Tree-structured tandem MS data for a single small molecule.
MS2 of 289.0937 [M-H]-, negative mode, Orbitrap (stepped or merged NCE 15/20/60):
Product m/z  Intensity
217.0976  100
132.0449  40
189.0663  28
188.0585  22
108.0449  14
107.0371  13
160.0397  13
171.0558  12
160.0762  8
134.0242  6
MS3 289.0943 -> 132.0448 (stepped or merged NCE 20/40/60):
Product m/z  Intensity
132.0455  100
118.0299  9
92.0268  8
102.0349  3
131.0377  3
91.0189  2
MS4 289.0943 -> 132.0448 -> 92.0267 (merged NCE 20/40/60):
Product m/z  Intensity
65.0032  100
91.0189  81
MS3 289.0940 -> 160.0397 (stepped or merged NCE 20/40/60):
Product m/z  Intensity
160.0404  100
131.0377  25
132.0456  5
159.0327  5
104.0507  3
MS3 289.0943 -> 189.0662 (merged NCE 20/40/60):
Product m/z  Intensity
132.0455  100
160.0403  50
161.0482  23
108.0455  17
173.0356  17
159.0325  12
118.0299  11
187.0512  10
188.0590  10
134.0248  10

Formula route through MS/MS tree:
C13H13N4O4- -(C5H7N3O3)-> C8H6NO- -(C2H2N)-> C6H4O-
Formula	C13H14N4O4
Smiles	n1(CC(=O)O)cc(C(=O)Nc2ccccc2OCC)nn1
